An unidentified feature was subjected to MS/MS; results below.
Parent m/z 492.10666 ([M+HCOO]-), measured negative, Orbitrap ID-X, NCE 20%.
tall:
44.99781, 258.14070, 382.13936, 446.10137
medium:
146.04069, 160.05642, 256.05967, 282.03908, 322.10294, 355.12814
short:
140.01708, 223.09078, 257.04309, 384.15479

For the [M+HCOO]- case the neutral comes to 492.10666 - 44.9982 = 447.1085 Da.
Taking C21H22FN3O3S2 from the 139 candidates at 5 ppm (-0.5 ppm error, RDBE 12).
Here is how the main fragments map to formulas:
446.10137 C21H21FN3O3S2-, loss of formic acid from the adduct (CH2O2)
382.13936 C21H21FN3OS-, loss of CH2O4S
355.12814 C20H20FN2OS-, loss of C2H3NO4S
322.10294 C15H17FN3O2S-, loss of C7H6O3S
258.14070 C15H17FN3-, loss of C7H6O5S2
Which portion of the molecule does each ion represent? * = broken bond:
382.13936 *N=C(C(C)=C(*)c1ccc(F)cc1)N1CCCN(C(=O)Cc2ccsc2)CC1
322.10294 *N1CCCN(C2=NS(=O)(=O)C(c3ccc(F)cc3)=C2C)CC1
Answer: 1-{4-[5-(4-FLUOROPHENYL)-4-METHYL-1,1-DIOXIDO-3-ISOTHIAZOLYL]-1,4-DIAZEPAN-1-YL}-2-(3-THIENYL)ETHANONE; C21H22FN3O3S2; CC1=C(c2ccc(F)cc2)S(=O)(=O)N=C1N1CCCN(C(=O)Cc2ccsc2)CC1
